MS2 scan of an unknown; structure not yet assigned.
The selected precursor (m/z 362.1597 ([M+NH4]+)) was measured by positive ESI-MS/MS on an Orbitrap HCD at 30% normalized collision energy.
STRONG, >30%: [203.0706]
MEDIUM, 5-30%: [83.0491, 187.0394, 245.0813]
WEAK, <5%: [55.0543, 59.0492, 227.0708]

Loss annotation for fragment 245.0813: C5H11NO2. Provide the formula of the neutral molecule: C19H20O6. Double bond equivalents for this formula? 10. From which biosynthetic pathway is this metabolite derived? Shikimates and Phenylpropanoids > Coumarins. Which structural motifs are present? ester; alcohol; benzene ring. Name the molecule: Qianhucoumarin A. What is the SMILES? CC=C(C)C(=O)OC1c2c(ccc3ccc(=O)oc23)OC(C)(C)C1O.
